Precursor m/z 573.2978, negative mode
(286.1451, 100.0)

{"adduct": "[2M-H]-", "neutral_mass": "287.1521", "formula": "C17H21NO3", "fragments": "286.1451 C17H20NO3-", "instrument": "Bruker timsTOF Pro 2", "collision_energy": "20 eV", "ccs": "237.3"}
